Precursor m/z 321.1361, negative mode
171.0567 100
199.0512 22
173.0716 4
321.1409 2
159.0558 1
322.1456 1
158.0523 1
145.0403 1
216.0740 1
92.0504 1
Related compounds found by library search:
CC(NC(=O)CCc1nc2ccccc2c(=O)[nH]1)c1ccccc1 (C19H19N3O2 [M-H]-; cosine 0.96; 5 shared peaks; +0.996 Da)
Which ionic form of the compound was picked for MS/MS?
[M-H]-
Molecular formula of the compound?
C18H18N4O2
Proposed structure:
Cc1cccnc1CNC(=O)CCc1nc2ccccc2c(=O)[nH]1
Which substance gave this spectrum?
N-[(3-methylpyridin-2-yl)methyl]-3-(4-oxo-3,4-dihydroquinazolin-2-yl)propanamide
Instrument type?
Bruker timsTOF Pro 2
Collision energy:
40 eV
Collision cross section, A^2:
174.0
